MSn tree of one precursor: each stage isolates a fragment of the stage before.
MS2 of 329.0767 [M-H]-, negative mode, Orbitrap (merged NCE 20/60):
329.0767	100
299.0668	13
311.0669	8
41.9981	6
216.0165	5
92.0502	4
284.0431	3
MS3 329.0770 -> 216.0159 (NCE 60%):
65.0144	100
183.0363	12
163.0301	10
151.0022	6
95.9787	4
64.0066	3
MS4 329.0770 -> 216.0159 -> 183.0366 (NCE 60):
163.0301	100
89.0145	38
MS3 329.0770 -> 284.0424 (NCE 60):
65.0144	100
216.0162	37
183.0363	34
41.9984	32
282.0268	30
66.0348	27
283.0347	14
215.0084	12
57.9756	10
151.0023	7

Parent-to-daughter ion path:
C17H14FN2O2S- -(C6H9O2)-> C11H5FN2S- -(HS)-> C11H4FN2-
C17H14FN2O2S- -(C2H5O)-> C15H9FN2OS-
1. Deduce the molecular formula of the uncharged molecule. C17H15FN2O2S
2. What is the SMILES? O=c1[nH]c(C2CCOCC2)nc2cc(-c3ccc(F)cc3)sc12
